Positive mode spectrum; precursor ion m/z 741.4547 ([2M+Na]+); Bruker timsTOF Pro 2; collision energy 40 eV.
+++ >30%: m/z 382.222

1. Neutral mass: 359.2321
2. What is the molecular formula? C19H29N5O2
3. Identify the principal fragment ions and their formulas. 382.222 C19H29N5NaO2+
